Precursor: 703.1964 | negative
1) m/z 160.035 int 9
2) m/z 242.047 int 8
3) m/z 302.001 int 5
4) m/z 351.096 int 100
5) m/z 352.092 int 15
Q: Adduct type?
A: [2M-H]-
Q: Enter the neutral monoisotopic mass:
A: 352.1035
Q: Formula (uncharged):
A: C17H15F3N2O3
Q: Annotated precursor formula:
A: C34H29F6N4O6-
Q: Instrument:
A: Bruker timsTOF Pro 2
Q: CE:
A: 60 eV
Q: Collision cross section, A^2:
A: 257.3
